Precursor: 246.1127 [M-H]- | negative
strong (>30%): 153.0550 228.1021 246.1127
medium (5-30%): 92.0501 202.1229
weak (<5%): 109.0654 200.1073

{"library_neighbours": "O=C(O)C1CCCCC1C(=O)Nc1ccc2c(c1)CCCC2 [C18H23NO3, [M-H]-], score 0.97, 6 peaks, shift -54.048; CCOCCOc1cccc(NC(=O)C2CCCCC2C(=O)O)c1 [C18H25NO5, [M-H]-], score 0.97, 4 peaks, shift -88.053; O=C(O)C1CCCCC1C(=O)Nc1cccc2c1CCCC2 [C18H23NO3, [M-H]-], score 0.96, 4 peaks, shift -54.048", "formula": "C14H17NO3", "rdbe": "7", "groups": "carboxylic acid, amide, benzene ring", "smiles": "O=C(O)C1CCCCC1C(=O)Nc1ccccc1", "instrument": "Orbitrap ID-X", "collision_energy": "NCE 20%"}
